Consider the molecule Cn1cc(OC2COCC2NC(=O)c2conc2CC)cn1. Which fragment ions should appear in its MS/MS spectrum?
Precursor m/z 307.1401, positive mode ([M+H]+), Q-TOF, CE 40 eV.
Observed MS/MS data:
193.097;25% C10H13N2O2+
167.082;12% C8H11N2O2+
165.066;5% C8H9N2O2+
149.071;6% C8H9N2O+
139.087;7% C7H11N2O+
125.071;7% C6H9N2O+
124.039;37% C6H6NO2+
123.055;8% C6H7N2O+
111.055;29% C5H7N2O+
110.060;5% C6H8NO+
99.055;33% C4H7N2O+
96.044;5% C5H6NO+
96.008;98% C4H2NO2+
94.065;11%
82.064;6% C5H8N+
68.013;100% C3H2NO+
Collision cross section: 172.7
